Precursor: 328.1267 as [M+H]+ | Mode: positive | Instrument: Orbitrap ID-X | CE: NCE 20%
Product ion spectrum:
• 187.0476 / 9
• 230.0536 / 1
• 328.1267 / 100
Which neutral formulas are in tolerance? C15H16F3N3O2 (-0.1 ppm), C13H21N5OS2 (+2.1 ppm), C11H26N3O2PS2 (-3.0 ppm); 29 CHNOPSFCl formulas within 5 ppm. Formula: C15H16F3N3O2. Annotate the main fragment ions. 187.0476 C8H6F3N2+. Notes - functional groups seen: amide, alcohol, pyridine, imidazole, trifluoromethyl. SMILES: O=C(NC1CCC(O)CC1)c1c(C(F)(F)F)nc2ccccn12.
